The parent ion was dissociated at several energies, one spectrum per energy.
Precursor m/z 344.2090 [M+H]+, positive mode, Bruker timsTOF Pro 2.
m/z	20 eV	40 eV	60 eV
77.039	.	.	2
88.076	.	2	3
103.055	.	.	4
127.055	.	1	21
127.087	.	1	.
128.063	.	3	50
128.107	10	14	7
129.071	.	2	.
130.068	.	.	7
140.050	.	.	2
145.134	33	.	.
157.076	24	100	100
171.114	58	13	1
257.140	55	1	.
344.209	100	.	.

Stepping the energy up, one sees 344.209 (C18H26N5O2+) lose its lead to 157.076 (C10H9N2+).
Q: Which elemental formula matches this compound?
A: C18H25N5O2
Q: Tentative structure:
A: CC(CNC(=O)NCc1ccc(-c2ccn[nH]2)cc1)N1CCOCC1
